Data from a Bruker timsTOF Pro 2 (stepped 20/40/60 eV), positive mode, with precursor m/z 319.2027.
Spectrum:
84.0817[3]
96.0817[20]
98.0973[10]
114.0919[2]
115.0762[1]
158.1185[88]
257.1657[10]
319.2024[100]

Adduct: [M+H]+
Formula: C18H26N2O3
Smiles: O=C(CN1CCCC(OCCO)C1)N1CCc2ccccc2C1
